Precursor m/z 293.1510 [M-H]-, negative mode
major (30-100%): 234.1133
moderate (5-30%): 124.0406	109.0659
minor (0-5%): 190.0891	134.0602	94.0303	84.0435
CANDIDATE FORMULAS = C15H22N2O4 (+1.1 ppm), C8H22N8O2S (-1.2 ppm), C8H19F5N6 (-2.9 ppm), C14H27ClO4 (-5.1 ppm), C13H19FN6O (-7.3 ppm); 21 CHNOPSFCl formulas within 10 ppm
FORMULA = C15H22N2O4
FRAGMENTS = 234.1133 C13H16NO3-, 124.0406 C6H6NO2-, 109.0659 C7H9O-
SMILES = CC(C)c1ccoc1C(=O)N1CCCC(O)(CC(N)=O)C1
INSTRUMENT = Bruker timsTOF Pro 2
COLLISION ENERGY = 20/40 eV combined
CCS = 168.4
